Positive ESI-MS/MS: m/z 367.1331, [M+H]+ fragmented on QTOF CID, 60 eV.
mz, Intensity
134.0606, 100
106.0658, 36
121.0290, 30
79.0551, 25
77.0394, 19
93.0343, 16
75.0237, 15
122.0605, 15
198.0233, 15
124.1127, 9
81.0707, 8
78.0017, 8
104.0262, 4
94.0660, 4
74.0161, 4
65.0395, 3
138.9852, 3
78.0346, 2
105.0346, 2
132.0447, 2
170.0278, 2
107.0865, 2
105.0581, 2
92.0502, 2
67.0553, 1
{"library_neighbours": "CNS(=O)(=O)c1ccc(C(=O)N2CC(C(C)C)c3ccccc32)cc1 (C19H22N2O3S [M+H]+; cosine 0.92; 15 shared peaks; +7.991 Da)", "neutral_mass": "366.1249", "formula": "C17H22N2O5S", "fragments": "134.0606 C8H8NO+; 122.0605 C7H8NO+; 121.0290 C7H5O2+; 106.0658 C7H8N+; 93.0343 C6H5O+; 79.0551 C6H7+; 77.0394 C6H5+; 75.0237 C6H3+", "smiles": "CNS(=O)(=O)c1ccc(C(=O)N2C(C(=O)O)CC3CCCCC32)cc1"}
